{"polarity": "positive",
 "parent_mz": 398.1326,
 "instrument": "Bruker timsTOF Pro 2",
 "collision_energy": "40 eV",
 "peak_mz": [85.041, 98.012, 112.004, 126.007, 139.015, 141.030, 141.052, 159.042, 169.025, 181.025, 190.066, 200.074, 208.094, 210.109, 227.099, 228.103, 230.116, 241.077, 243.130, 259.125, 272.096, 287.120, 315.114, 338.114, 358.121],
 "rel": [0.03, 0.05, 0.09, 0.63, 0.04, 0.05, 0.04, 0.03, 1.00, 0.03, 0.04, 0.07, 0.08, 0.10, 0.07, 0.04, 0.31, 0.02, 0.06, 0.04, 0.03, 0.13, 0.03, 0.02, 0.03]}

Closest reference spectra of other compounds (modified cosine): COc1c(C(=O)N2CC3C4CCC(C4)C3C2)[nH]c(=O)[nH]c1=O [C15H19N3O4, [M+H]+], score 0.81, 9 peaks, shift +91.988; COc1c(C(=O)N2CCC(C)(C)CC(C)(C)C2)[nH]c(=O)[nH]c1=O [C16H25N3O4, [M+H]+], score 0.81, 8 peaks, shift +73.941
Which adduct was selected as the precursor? [M+H]+
Theoretical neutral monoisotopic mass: 397.1249
State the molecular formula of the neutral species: C18H18F3N3O4
Which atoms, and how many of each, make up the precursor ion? C18H19F3N3O4+
Molecular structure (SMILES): COc1c(C(=O)N2CCCC(c3cccc(C(F)(F)F)c3)C2)[nH]c(=O)[nH]c1=O
